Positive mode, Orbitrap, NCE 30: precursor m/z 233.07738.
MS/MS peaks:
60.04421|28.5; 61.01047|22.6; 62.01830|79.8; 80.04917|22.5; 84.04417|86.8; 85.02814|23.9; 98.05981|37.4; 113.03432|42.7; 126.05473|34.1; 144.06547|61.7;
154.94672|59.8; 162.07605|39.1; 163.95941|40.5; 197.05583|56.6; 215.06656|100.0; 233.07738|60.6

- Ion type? [M+H]+
- Mass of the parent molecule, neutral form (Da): 232.0695
- Provide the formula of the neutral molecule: C8H12N2O6
- Which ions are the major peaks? 215.06656 C8H11N2O5+, 197.05583 C8H9N2O4+, 144.06547 C6H10NO3+, 113.03432 C4H5N2O2+, 84.04417 C4H6NO+
- Which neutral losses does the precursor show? H2O (water) to 215.06656, H4O2 (two waters) to 197.05583
- What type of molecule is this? Organic acids and derivatives > Carboxylic acids and derivatives > Amino acids, peptides, and analogues
- What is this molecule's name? kifunensine
- Which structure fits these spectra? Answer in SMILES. O=C1NC2C(O)C(O)C(O)C(CO)N2C1=O
- Genus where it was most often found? Kitasatospora
